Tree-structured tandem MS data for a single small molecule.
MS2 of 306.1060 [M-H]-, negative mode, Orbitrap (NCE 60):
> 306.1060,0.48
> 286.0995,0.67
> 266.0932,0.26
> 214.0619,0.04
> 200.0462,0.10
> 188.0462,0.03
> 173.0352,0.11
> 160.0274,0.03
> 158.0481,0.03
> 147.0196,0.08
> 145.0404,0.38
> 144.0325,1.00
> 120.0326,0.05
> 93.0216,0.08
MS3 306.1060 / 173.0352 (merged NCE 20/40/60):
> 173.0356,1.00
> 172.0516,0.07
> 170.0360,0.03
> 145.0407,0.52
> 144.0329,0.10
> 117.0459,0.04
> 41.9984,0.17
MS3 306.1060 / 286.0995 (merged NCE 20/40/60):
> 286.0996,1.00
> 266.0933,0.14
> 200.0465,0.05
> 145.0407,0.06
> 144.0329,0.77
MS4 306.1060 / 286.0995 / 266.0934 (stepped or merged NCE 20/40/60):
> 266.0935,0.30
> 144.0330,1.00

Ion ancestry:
C15H14F2N3O2-, minus C6H9F2N gives C9H5N2O2-
C15H14F2N3O2-, minus FH gives C15H13FN3O2-, minus FH gives C15H12N3O2-
formula: C15H15F2N3O2
smiles: O=C(c1ccc2c(=O)[nH]cnc2c1)N1CCC(C(F)F)CC1
